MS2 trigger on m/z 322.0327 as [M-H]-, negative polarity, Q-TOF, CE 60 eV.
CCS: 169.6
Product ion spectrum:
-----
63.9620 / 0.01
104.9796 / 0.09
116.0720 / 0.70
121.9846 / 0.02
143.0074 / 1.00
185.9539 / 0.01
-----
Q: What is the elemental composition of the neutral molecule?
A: C12H15ClFNO4S
Q: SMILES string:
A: CCCN(CC(=O)O)S(=O)(=O)Cc1c(F)cccc1Cl
